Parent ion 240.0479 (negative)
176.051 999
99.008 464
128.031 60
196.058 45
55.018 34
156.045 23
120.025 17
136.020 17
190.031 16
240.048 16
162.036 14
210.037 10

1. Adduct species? [M-H]-
2. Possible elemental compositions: C11H9F2NO3 (+0.5 ppm), C8H14Cl2FN3 (+1.2 ppm), C7H8FN7S (+2.4 ppm), C14H11NOS (-4.0 ppm), C5H10F2N5O2P (+4.8 ppm); 9 CHNOPSFCl formulas within 5 ppm
3. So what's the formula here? C11H9F2NO3
4. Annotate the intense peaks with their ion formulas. 176.051 C10H7FNO-, 128.031 C6H4F2N-, 99.008 C4H3O3-
5. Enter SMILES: O=C(O)C1CC(=O)N(c2ccc(F)cc2F)C1
6. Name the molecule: 1-(2,4-difluorophenyl)-5-oxopyrrolidine-3-carboxylic acid
7. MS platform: Orbitrap ID-X
8. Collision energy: NCE 30
